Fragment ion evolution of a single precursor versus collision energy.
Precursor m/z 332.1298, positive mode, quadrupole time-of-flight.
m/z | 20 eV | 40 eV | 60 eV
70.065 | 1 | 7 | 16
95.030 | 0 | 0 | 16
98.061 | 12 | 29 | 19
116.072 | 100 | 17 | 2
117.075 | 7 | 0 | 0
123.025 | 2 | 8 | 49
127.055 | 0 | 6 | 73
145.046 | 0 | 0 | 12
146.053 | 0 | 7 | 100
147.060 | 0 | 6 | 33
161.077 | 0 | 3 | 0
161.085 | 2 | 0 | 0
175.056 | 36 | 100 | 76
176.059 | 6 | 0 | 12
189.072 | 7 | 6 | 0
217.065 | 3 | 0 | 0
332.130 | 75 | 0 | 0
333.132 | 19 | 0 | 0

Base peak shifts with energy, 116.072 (C5H10NO2+) first, then 146.053 (C10H7F+) at the top of the ramp.
Adduct	[M+H]+
Fragments	175.056 C11H8FO+, 146.053 C10H7F+, 145.046 C10H6F+, 116.072 C5H10NO2+, 98.061 C5H8NO+, 95.030 C6H4F+, 70.065 C4H8N+
Formula	C18H18FNO4
Smiles	O=C(O)C1CCN(C(=O)CCc2ccc(-c3ccccc3F)o2)C1
